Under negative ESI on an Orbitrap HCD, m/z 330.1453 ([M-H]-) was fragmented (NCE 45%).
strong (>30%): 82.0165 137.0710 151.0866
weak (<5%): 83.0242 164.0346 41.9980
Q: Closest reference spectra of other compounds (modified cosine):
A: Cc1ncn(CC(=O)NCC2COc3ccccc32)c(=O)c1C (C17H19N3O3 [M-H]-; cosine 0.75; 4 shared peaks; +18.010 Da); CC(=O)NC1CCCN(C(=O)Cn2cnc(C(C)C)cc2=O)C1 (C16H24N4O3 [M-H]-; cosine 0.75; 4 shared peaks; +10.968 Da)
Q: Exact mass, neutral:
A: 331.1532
Q: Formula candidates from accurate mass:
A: C17H21N3O4 (-1.9 ppm), C17H27ClFNS (-3.3 ppm), C11H27Cl2N5O2 (-4.8 ppm); 21 CHNOPSFCl formulas within 5 ppm
Q: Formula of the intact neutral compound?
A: C17H21N3O4
Q: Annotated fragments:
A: 151.0866 C8H11N2O-; 137.0710 C7H9N2O-
Q: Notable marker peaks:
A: 41.9980 = cyanate
Q: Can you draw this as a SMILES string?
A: COc1cc(NC(=O)Cn2cnc(C(C)C)cc2=O)cc(OC)c1
